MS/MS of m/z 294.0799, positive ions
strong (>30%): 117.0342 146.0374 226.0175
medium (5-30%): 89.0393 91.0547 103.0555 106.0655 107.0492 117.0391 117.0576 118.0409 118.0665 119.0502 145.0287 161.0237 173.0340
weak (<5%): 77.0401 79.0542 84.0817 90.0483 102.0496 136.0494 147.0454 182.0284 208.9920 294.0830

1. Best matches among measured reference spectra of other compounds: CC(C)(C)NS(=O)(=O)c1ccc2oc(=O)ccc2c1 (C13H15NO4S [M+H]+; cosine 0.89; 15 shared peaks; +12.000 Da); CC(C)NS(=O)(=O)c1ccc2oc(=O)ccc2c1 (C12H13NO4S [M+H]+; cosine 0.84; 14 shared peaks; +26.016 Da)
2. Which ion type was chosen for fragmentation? [M+H]+
3. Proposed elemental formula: C14H15NO4S
4. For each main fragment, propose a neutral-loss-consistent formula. 226.0175 C9H8NO4S+, 182.0284 C8H8NO2S+, 146.0374 C9H6O2+, 145.0287 C9H5O2+, 119.0502 C8H7O+, 118.0409 C8H6O+, 117.0342 C8H5O+, 103.0555 C8H7+
5. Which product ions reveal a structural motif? 77.0401 = phenyl
6. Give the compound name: N-cyclopentyl-2-oxo-2H-chromene-6-sulfonamide
7. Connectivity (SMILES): O=c1ccc2cc(S(=O)(=O)NC3CCCC3)ccc2o1
8. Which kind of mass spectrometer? Bruker timsTOF Pro 2
9. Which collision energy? 40 eV
10. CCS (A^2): 170.9
